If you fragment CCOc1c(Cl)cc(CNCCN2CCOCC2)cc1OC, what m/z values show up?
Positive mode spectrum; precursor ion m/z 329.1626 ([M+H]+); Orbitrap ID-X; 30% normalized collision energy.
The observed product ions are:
114.0912 8
171.0207 100
199.0520 54
